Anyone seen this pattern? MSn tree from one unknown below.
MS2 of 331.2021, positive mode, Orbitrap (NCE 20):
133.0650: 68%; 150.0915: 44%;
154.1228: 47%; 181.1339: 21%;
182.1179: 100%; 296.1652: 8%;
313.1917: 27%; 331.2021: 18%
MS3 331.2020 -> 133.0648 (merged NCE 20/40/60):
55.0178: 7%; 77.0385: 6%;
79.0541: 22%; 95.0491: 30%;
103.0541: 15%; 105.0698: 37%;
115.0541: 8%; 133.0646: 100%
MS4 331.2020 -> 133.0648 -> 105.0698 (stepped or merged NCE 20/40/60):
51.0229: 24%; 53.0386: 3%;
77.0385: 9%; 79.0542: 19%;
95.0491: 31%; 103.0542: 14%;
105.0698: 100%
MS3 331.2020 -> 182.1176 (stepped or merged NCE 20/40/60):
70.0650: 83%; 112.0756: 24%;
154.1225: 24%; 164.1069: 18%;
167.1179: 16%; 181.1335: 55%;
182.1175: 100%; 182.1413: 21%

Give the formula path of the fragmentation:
C19H27N2O3+ -(C10H18N2O2)-> C9H9O+ -(CO)-> C8H9+
C19H27N2O3+ -(C9H11NO)-> C10H16NO2+
{"adduct": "[M+H]+", "formula": "C19H26N2O3", "smiles": "CC1(C)C2OCCCC2C1(N)C(=O)NC1c2ccccc2CC1O"}
